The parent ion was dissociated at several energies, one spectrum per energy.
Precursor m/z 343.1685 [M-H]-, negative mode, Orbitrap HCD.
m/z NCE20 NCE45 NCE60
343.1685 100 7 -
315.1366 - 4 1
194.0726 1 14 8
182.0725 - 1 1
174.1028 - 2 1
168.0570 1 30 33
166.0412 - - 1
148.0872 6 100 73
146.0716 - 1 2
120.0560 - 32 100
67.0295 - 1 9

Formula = C17H21FN6O
Smiles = Cc1nc(N2CCN(c3cc(C4CCC4)ncn3)CC2)[nH]c(=O)c1F
